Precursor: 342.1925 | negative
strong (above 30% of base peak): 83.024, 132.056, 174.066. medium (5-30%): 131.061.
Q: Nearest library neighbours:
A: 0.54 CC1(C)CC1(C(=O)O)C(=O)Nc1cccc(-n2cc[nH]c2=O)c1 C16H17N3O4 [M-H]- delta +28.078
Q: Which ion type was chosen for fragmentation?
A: [M-H]-
Q: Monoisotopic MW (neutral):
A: 343.2008
Q: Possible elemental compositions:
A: C15H29ClF3N3 (-1.3 ppm), C15H31F2NO3S (+1.5 ppm), C18H25N5O2 (-3.1 ppm), C10H27ClFN9O (-3.9 ppm); 16 CHNOPSFCl formulas within 5 ppm
Q: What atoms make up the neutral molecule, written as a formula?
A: C18H25N5O2
Q: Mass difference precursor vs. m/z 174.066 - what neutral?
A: C9H16N2O
Q: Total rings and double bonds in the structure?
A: 9
Q: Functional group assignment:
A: tertiary amine, urea, benzene ring, piperidine
Q: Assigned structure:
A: Cc1nc(-c2cccc(NC(=O)NCCC3CCN(C)CC3)c2)no1
Q: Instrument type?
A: Orbitrap ID-X
Q: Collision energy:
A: NCE 30%
